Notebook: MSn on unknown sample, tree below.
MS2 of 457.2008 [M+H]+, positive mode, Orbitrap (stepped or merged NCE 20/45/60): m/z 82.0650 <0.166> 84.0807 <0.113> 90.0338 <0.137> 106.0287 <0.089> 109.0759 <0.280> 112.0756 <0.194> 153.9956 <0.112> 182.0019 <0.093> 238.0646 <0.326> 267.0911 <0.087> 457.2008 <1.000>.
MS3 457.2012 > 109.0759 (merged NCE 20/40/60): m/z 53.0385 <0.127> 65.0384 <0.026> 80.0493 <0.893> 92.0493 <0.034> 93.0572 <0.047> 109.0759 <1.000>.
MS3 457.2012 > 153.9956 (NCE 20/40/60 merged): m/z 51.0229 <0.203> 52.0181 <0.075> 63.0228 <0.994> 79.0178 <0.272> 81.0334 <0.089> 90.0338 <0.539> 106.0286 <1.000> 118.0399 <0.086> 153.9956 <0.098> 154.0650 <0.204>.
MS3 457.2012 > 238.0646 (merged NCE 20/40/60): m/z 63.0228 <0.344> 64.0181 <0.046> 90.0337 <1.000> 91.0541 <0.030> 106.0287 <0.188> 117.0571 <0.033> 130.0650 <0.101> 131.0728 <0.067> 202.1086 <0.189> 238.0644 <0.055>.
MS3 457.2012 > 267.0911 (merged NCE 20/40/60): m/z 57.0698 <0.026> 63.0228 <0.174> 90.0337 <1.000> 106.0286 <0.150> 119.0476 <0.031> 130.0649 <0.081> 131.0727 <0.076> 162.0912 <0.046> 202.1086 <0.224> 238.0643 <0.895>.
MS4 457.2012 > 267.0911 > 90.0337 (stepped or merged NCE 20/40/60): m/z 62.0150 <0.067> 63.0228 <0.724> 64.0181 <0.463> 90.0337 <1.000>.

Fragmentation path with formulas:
C22H29N6O3S+ -(C16H20N4O3S)-> C6H9N2+
C22H29N6O3S+ -(C16H25N5O)-> C6H4NO2S+
C22H29N6O3S+ -(C12H17N3O)-> C10H12N3O2S+
C22H29N6O3S+ -(C11H14N2O)-> C11H15N4O2S+ -(C5H11N3O2S)-> C6H4N+
Which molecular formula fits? C22H28N6O3S. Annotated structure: CCC(C)n1nnc2cc(S(=O)(=O)N3CCC(C(=O)NCc4cccnc4)CC3)ccc21. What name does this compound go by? 1-{[1-(BUTAN-2-YL)-1H-1,2,3-BENZOTRIAZOL-5-YL]SULFONYL}-N-[(PYRIDIN-3-YL)METHYL]PIPERIDINE-4-CARBOXAMIDE.
